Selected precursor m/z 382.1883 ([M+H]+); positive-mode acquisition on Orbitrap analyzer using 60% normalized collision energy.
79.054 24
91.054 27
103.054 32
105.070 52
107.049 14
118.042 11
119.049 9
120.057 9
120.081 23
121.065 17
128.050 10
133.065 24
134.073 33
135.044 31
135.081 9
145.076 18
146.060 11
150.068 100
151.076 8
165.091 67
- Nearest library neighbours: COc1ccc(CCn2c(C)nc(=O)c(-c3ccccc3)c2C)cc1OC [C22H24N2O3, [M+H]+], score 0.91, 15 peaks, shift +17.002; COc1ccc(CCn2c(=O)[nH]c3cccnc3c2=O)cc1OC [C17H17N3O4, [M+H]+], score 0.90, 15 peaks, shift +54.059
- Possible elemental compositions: C13H29ClN7O2P (+0.4 ppm), C20H23N5O3 (+2.5 ppm), C18H25F2N5S (+3.0 ppm), C12H27N7O5S (+4.2 ppm), C15H29FN3O5P (-4.9 ppm); 32 CHNOPSFCl formulas within 5 ppm
- Formula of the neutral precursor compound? C20H23N5O3
- List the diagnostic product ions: 121.065 = methoxybenzyl; 107.049 = hydroxybenzyl; 91.054 = benzyl/tropylium
- Predicted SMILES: COc1ccc(CCNC(=O)C(Cc2ccccc2)n2cnnn2)cc1OC
